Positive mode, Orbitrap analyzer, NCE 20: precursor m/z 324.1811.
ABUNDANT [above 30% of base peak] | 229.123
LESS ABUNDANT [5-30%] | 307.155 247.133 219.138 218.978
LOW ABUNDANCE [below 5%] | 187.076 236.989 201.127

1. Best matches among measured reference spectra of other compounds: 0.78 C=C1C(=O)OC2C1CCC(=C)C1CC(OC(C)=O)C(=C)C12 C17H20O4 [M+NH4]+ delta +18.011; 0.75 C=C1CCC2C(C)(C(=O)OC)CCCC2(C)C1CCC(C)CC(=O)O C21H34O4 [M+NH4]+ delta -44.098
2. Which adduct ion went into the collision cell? [M+NH4]+
3. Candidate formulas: C17H22O5 (+1.8 ppm), C11H15FN10 (+2.5 ppm), C18H18N4O (-2.6 ppm), C15H27FOS2 (-4.8 ppm); 14 CHNOPSFCl formulas within 5 ppm
4. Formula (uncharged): C17H22O5
5. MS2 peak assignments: 307.155 C17H23O5+, 247.133 C15H19O3+, 229.123 C15H17O2+
6. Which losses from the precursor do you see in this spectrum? H3N (ammonia from the adduct) to 307.155
7. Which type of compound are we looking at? Lipids and lipid-like molecules > Prenol lipids > Terpene lactones
8. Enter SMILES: C=C1CCC(OC(C)=O)C2(C)CC3(O)OC(=O)C(C)=C3CC12
9. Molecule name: (9a-hydroxy-3,8a-dimethyl-5-methylidene-2-oxo-4,4a,6,7,8,9-hexahydrobenzo[f][1]benzofuran-8-yl) acetate
10. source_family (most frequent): Apiaceae
